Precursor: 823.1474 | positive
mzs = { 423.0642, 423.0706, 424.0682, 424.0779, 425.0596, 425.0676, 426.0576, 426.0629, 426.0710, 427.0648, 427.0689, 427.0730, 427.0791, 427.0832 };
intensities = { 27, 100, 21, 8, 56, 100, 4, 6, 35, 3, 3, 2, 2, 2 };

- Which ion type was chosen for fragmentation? [2M+Na]+
- What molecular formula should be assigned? C20H21BrN2O2
- Total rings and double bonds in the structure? 11
- MS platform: Bruker timsTOF Pro 2
- CE: 40 eV
